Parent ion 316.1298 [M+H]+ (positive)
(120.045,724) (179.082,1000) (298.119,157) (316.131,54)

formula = C16H17N3O4
fragments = 298.119 C16H16N3O3+; 179.082 C9H11N2O2+; 120.045 C7H6NO+
smiles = CCc1n[nH]c(=O)c(C(=O)Nc2ccc(C(=O)O)cc2)c1CC
name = 4-(5,6-diethyl-3-oxo-2,3-dihydropyridazine-4-amido)benzoic acid
instrument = Bruker timsTOF Pro 2
collision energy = 20 eV
ccs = 176.0
